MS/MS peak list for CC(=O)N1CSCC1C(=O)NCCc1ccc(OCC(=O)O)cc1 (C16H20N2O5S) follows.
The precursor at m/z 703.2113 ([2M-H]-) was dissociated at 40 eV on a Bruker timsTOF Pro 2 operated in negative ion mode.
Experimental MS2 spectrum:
{"mz": [247.109,251.085,293.097,351.102], "intensity": [2,2,39,100]}
CCS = 255.6
